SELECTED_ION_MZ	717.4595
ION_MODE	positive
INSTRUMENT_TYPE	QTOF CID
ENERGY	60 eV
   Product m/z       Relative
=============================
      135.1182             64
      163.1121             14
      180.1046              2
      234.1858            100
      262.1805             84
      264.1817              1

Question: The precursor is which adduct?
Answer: [2M+H]+
Question: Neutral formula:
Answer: C21H30N2O3
Question: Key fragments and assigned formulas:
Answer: 262.1805 C16H24NO2+, 234.1858 C15H24NO+, 163.1121 C11H15O+, 135.1182 C10H15+
Question: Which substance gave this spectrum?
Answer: 2-[(adamantan-1-yl)formamido]-N-[(furan-3-yl)methyl]-3-methylbutanamide
Question: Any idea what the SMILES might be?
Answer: CC(C)C(NC(=O)C12CC3CC(CC(C3)C1)C2)C(=O)NCc1ccoc1
